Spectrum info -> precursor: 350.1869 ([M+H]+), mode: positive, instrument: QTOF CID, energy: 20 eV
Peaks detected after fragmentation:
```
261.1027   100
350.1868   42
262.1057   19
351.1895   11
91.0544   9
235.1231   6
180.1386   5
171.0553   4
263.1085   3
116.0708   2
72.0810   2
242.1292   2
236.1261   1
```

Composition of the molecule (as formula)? C21H23N3O2
Detected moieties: amide, alcohol, benzene ring, pyrazole
Top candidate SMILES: CCN(CCO)C(=O)c1cn(Cc2ccccc2)nc1-c1ccccc1
